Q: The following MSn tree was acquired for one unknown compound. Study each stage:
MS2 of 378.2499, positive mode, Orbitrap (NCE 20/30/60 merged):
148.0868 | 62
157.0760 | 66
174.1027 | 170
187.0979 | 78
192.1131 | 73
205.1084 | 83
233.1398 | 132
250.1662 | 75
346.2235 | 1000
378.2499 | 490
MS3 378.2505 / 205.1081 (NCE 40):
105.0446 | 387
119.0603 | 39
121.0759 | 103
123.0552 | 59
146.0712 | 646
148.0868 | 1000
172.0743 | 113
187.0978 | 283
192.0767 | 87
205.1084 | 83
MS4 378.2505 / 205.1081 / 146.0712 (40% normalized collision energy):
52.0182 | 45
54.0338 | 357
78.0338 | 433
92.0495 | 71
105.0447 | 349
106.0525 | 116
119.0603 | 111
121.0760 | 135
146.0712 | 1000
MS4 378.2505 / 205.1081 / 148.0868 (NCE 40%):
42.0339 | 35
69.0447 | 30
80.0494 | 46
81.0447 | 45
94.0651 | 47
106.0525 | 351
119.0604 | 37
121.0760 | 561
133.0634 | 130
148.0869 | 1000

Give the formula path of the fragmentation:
C19H32N5O3+, minus C9H19NO2 gives C10H13N4O+, minus C2H5NO gives C8H8N3+
C19H32N5O3+, minus C9H19NO2 gives C10H13N4O+, minus C2H3NO gives C8H10N3+
Adduct	[M+H]+
Formula	C19H31N5O3
Smiles	CNC(=O)c1nc(C)c(C)c(N2CCC(NCC3(OC)CCOCC3)C2)n1
